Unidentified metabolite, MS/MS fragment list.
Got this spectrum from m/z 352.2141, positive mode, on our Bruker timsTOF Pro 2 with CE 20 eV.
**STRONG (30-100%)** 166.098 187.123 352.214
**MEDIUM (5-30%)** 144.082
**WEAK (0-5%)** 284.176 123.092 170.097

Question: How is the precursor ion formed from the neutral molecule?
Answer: [M+H]+
Question: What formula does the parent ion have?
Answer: C20H26N5O+
Question: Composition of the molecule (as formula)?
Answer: C20H25N5O
Question: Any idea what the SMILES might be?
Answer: CC(CNC(=O)N1CCCn2c(cc3ccccc32)C1)Cn1cccn1
